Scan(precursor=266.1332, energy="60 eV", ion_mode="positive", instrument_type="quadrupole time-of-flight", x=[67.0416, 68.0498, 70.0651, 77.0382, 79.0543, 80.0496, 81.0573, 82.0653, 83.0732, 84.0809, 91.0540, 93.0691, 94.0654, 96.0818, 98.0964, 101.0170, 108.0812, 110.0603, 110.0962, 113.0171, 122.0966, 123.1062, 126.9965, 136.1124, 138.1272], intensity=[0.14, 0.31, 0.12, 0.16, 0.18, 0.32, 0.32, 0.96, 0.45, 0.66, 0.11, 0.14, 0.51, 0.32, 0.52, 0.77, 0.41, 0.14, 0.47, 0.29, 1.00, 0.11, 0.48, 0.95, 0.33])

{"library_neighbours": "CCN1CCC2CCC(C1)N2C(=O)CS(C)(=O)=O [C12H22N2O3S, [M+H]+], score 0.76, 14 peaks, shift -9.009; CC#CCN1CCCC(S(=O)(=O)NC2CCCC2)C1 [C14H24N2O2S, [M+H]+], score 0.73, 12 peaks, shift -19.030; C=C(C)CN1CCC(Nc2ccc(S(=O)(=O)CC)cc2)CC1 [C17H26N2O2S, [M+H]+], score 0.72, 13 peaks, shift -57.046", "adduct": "[M+H]+", "formula": "C13H19N3OS", "fragments": "136.1124 C9H14N+, 122.0966 C8H12N+, 82.0653 C5H8N+", "smiles": "C=C(C)CN1CCCC(C(=O)Nc2nccs2)C1"}
